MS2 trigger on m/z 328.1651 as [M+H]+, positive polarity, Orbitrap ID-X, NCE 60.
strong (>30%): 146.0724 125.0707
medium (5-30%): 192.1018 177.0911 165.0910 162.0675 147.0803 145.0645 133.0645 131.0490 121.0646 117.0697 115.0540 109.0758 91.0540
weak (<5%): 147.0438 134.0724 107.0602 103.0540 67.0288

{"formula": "C18H21N3O3", "groups": "amide, methoxy, benzene ring, pyrimidine", "smiles": "COc1cc2c(cc1OC)CN(C(=O)c1nc(C)cc(C)n1)CC2"}
